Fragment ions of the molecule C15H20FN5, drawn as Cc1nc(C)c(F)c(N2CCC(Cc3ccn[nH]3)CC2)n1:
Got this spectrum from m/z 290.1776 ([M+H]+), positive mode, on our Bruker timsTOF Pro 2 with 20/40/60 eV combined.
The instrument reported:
m/z:
290.178,154.078,149.107,142.078,126.059,125.051,84.081,81.045
relative abundance:
100.0,18.2,5.6,16.3,11.3,5.3,5.8,7.5
Collision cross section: 170.4
